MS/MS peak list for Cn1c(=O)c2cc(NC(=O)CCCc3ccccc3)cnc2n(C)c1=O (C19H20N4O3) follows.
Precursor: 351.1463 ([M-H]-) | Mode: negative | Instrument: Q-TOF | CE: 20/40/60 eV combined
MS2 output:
Major (>30%): 190.0499 / 205.0732 [C9H9N4O2-] / 351.1456 [C19H19N4O3-] | Moderate (5-30%): 217.0365 [C9H5N4O3-] | Minor (<5%): 133.0280 / 160.0153
